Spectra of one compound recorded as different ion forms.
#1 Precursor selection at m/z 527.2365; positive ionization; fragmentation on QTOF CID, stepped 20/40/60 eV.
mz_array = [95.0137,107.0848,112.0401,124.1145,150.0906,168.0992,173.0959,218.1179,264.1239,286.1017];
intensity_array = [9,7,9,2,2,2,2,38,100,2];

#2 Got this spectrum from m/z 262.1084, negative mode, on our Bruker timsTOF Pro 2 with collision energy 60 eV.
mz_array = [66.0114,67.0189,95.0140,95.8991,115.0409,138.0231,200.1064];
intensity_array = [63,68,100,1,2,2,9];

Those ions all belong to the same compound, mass 263.1146 from 527.2365 as [2M+H]+; 263.1157 from 262.1084 as [M-H]-.
Question: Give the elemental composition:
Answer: C14H17NO4
Question: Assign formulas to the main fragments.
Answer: from the [M-H]- precursor, 200.1064 C13H14NO-, 95.0140 C5H3O2-, 67.0189 C4H3O-, 66.0114 C4H2O-
Question: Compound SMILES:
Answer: O=C(O)C1CC2CCCCC2N1C(=O)c1ccco1
